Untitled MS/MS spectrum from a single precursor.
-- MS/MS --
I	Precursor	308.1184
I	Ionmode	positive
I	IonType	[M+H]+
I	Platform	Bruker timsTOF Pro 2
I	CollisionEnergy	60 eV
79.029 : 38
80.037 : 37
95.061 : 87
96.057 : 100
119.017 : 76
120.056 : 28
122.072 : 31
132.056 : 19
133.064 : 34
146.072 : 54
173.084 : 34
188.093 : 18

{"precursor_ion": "C13H18N5O2S+", "fragments": "119.017 C4H7O2S+; 96.057 C4H6N3+; 95.061 C5H7N2+", "formula": "C13H17N5O2S", "smiles": "Cc1nn(C2CCS(=O)(=O)C2)c(C)c1Nc1ncccn1"}
